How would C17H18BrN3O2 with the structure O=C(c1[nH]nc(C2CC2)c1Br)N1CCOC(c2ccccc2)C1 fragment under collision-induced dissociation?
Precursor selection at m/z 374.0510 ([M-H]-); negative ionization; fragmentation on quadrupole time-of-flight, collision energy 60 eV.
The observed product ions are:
mass	Abundance
78.920	999
117.930	65
119.049	26
143.946	95
184.972	291
